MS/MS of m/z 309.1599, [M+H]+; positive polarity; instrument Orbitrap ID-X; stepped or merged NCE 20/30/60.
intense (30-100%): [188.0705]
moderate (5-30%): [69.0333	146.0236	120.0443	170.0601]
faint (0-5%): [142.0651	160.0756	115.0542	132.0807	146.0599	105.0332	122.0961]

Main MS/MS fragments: 188.0705 C11H10NO2+; 170.0601 C11H8NO+; 146.0236 C8H4NO2+; 120.0443 C7H6NO+; 69.0333 C4H5O+
Molecular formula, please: C19H20N2O2
What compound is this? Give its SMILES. Cc1ccc(NC(=O)c2ccccc2NC(=O)C2CC2)cc1C
